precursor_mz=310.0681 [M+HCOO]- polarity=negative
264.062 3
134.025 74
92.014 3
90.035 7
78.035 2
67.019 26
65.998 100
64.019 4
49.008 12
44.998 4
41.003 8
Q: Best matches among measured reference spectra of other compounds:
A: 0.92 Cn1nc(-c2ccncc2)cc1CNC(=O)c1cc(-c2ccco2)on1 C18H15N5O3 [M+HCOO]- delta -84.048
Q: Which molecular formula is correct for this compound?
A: C11H11N3O5
Q: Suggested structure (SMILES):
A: NC(=O)C(O)CNC(=O)c1cc(-c2ccco2)on1
Q: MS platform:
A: Orbitrap ID-X, MSn scans merged into one pseudo-MS2
Q: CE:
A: merged NCE 15/20/40/60
